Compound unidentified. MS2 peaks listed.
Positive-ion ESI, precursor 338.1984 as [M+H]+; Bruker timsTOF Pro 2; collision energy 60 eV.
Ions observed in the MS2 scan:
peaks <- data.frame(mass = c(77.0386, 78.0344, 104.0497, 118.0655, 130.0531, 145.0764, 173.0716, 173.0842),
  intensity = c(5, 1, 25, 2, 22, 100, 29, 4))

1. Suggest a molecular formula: C19H23N5O
2. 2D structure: Cc1cc(C2CCCN(C(=O)c3ccc4c(c3)nc(C)n4C)C2)n[nH]1
